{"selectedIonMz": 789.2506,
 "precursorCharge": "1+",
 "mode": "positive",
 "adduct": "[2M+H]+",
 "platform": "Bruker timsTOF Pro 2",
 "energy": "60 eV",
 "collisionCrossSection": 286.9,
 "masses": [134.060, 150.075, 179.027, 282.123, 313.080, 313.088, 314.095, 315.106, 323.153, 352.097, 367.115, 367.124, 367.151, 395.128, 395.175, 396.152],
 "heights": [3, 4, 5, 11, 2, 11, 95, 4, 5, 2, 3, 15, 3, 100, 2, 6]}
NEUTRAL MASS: 394.1212
FORMULA: C19H18N6O2S
PRECURSOR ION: C38H37N12O4S2+
GROUPS: methoxy, thioether, benzene ring
SMILES: COc1ccc(-c2nnc(SCc3c[nH]nn3)n2-c2ccc(OC)cc2)cc1
